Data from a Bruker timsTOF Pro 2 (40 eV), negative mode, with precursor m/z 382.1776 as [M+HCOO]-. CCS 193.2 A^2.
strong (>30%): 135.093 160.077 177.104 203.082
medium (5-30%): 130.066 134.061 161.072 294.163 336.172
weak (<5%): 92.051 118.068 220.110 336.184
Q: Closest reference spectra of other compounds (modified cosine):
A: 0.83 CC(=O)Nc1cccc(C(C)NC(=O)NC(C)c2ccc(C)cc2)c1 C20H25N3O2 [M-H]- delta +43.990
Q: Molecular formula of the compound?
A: C20H23N3O2
Q: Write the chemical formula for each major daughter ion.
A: 203.082 C11H11N2O2-; 177.104 C10H13N2O-; 161.072 C9H9N2O-; 160.077 C10H10NO-; 135.093 C8H11N2-
Q: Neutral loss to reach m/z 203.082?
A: C10H13NO2
Q: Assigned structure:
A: CC(=O)Nc1cccc(C(C)NC(=O)NC2CCc3ccccc32)c1
